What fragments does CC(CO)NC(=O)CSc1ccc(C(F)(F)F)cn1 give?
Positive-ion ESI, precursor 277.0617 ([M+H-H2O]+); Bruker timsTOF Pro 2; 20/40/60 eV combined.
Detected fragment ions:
strong (>30%): 146.0222 [C6H3F3N+] 192.0096 [C7H5F3NS+] 219.0204 [C8H6F3N2S+] 277.0624 [C11H12F3N2OS+]
medium (5-30%): 126.0158 135.0295 148.0382 [C6H5F3N+] 179.0020 [C6H4F3NS+] 186.0410 244.0825
